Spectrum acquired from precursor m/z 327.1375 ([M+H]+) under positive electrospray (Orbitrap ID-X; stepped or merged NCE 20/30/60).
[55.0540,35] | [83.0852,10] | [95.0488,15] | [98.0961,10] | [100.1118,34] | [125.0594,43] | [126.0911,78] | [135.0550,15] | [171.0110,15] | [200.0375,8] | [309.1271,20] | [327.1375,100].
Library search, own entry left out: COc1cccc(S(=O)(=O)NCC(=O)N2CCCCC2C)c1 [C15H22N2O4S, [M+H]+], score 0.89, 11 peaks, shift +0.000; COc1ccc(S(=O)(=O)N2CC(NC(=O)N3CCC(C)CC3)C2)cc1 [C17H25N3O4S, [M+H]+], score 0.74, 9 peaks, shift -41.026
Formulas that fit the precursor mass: C13H16F2N6O2 (-0.2 ppm), C15H22N2O4S (+0.6 ppm), C14H20FN4O2P (-1.7 ppm), C14H24ClFO5 (+1.8 ppm), C18H21F3S (-4.2 ppm); 28 CHNOPSFCl formulas within 5 ppm
Which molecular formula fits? C15H22N2O4S
Structural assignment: COc1cccc(S(=O)(=O)NCC(=O)N2CCCCCC2)c1
